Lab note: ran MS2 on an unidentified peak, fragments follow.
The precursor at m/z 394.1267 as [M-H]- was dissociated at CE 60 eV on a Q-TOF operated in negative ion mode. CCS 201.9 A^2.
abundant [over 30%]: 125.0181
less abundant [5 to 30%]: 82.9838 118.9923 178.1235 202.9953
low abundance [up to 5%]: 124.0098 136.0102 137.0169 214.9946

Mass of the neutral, [M-H]- basis: 394.1267 + 1.0073 = 395.1340 Da
Q: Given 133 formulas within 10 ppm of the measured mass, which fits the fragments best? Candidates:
C16H19F2N7OS 0.0 ppm, 100%
C18H25N3O3S2 +0.6 ppm, 100%
C15H26FN3O4S2 -2.3 ppm, 100%
Tie-break: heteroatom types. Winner C18H25N3O3S2 (+0.6 ppm, RDBE 8); runner-up C16H19F2N7OS needs more element kinds.
Which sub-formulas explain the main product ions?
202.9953 C6H7N2O2S2-, loss of C12H17NO
178.1235 C11H16NO-, loss of C7H8N2O2S2
125.0181 C5H5N2S-, loss of C13H19NO3S
124.0098 C5H4N2S-, loss of C13H20NO3S
82.9838 C3HNS-, loss of C15H23N2O3S
Parts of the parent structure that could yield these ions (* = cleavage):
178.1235 *N(*)C(=O)C12CC3CC(CC(C3)C1)C2
It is N-[5-(adamantane-1-carbonyl)-4H,5H,6H,7H-[1,3]thiazolo[5,4-c]pyridin-2-yl]methanesulfonamide, C18H25N3O3S2; SMILES string CS(=O)(=O)Nc1nc2c(s1)CN(C(=O)C13CC4CC(CC(C4)C1)C3)CC2.
